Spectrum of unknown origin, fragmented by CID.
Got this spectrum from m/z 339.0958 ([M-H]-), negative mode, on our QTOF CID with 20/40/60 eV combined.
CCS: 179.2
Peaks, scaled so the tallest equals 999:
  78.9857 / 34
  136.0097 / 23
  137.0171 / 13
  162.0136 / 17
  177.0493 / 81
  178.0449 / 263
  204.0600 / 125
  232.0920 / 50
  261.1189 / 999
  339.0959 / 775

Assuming [M-H]-, subtracting the adduct gives 339.0958 + 1.0073 = 340.1031 Da for the neutral.
With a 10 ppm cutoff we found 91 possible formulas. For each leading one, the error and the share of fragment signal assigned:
C8H19F3N4O5S +0.7 ppm, 100%
C14H20N4O2S2 +0.9 ppm, 100%
C7H17F4N6O3P -1.5 ppm, 100%
Result: C14H20N4O2S2 (+0.9 ppm, RDBE 7). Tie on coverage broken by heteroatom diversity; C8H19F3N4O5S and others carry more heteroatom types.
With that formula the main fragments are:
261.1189 C13H17N4S-, loss of CH2O2S
232.0920 C12H14N3S-, loss of C2H5NO2S
204.0600 C10H10N3S-, loss of C4H9NO2S
178.0449 C8H8N3S-, loss of C6H11NO2S
177.0493 C9H9N2S-, loss of C5H10N2O2S
78.9857 CH3O2S-, loss of C13H16N4S
Likely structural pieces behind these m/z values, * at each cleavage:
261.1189 *N1CCC(Nc2nc(C)nc3scc(C)c23)CC1
178.0449 *Nc1nc(C)nc2scc(C)c12
78.9857 *S(C)(=O)=O
Formula C14H20N4O2S2 - structure Cc1nc(NC2CCN(S(C)(=O)=O)CC2)c2c(C)csc2n1.
